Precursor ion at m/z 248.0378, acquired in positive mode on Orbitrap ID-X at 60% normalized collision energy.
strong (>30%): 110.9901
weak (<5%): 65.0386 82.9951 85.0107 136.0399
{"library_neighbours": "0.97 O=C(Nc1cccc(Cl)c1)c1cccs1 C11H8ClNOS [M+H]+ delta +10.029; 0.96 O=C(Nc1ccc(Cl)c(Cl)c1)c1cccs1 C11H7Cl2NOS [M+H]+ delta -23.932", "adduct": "[M+H]+", "formula": "C12H9NO3S", "fragments": "110.9901 C5H3OS+", "smiles": "O=C(O)c1cccc(NC(=O)c2cccs2)c1"}
